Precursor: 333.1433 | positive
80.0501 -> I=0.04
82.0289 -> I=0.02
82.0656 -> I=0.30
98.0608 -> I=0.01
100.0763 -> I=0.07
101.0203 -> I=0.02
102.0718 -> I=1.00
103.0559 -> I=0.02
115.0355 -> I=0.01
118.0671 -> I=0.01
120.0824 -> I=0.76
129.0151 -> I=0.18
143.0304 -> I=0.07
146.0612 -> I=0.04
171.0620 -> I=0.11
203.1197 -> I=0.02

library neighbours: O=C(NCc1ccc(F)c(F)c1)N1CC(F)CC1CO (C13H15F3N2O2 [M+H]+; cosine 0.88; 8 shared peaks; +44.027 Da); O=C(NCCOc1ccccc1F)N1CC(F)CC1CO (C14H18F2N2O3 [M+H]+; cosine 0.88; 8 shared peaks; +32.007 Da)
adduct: [M+H]+
candidate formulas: C13H24F3O4P (-1.2 ppm), C20H25ClS (-1.6 ppm), C17H20N2O5 (-3.6 ppm), C15H19F3N2O3 (+3.8 ppm), C8H25ClN8S2 (+8.5 ppm); 62 CHNOPSFCl formulas within 10 ppm
formula: C15H19F3N2O3
smiles: CC(COc1ccc(F)cc1F)NC(=O)N1CC(F)CC1CO
name: N-[1-(2,4-difluorophenoxy)propan-2-yl]-4-fluoro-2-(hydroxymethyl)pyrrolidine-1-carboxamide
instrument: Bruker timsTOF Pro 2
collision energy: 40 eV
